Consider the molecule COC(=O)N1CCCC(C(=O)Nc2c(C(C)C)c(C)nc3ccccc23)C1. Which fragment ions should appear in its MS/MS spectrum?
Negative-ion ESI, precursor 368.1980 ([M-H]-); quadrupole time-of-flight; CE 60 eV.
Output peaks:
peakList = {80.0504: (7, "C5H6N-"), 96.0101: 7, 100.0407: (6, "C4H6NO2-"), 124.0398: (29, "C6H6NO2-"), 153.0700: (7, "C12H9-"), 181.0781: (19, "C12H9N2-"), 183.0954: (7, "C12H11N2-"), 196.0633: 71, 199.1245: (100, "C13H15N2-"), 210.0817: (25, "C13H10N2O-"), 233.1056: 9, 237.0918: 6, 265.1362: (6, "C17H17N2O-"), 348.1761: 6, 352.1694: (12, "C20H22N3O3-")}
